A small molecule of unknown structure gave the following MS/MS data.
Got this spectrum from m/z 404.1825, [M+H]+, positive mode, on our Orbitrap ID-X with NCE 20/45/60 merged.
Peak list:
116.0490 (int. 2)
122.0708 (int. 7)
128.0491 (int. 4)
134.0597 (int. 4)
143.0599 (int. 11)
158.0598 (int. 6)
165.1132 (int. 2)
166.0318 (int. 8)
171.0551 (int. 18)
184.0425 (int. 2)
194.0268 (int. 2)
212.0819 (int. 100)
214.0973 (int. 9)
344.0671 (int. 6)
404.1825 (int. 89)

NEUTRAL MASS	403.1757
PRECURSOR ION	C21H22N7O2+
FRAGMENTS	212.0819 C12H10N3O+; 171.0551 C10H7N2O+; 143.0599 C9H7N2+
FORMULA	C21H21N7O2
RDBE	15
GROUPS	amide; aniline nitrogen; benzene ring; indole; piperazine; pyrimidine
NAME	2-[6-(5-METHYL-1,3,4-OXADIAZOL-2-YL)-1H-INDOL-1-YL]-1-[4-(PYRIMIDIN-2-YL)PIPERAZIN-1-YL]ETHAN-1-ONE
SMILES	c12ccc(-c3nnc(C)o3)cc1n(CC(=O)N1CCN(c3ncccn3)CC1)cc2
